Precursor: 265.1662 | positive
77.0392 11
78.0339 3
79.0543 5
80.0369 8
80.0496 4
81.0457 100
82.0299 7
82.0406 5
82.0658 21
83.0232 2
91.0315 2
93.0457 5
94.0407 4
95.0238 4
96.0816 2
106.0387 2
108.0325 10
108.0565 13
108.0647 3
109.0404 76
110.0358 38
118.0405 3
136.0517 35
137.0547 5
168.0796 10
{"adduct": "[M+H]+", "formula": "C13H20N4O2", "smiles": "COCCn1cc(NC(=O)N2CC=C(C)CC2)cn1", "name": "N-[1-(2-methoxyethyl)-1H-pyrazol-4-yl]-4-methyl-1,2,3,6-tetrahydropyridine-1-carboxamide", "instrument": "Bruker timsTOF Pro 2", "collision_energy": "60 eV", "ccs": "168.0"}
